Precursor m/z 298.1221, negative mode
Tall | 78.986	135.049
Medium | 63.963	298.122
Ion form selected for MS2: [M-H]-
Neutral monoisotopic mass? 299.1304
Which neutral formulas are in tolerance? C8H22ClN7OS (-0.4 ppm), C14H22NO4P (+2.4 ppm), C13H21N3O3S (-3.3 ppm), C10H23Cl2N5O (+4.7 ppm), C11H20F3N3OS (+4.9 ppm); 29 CHNOPSFCl formulas within 10 ppm
What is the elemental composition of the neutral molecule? C13H21N3O3S
Rings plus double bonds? 5
Proposed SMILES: C1CC(NC(=O)CS(=O)(=O)CC(C)C)Cn2ccnc21
Instrument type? Bruker timsTOF Pro 2
CE: stepped 20/40/60 eV
Collision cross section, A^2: 171.2
